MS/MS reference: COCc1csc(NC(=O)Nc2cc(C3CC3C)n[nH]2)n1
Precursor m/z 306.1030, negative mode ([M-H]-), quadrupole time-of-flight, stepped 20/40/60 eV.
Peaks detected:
[162.0672, 100] C8H8N3O-
[121.0275, 13]
[143.0281, 13] C5H7N2OS-
[147.0438, 7]
[111.0015, 6] C4H3N2S-
[95.0241, 2] C4H3N2O-
[136.0878, 2] C7H10N3-
Ion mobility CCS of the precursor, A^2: 278.1
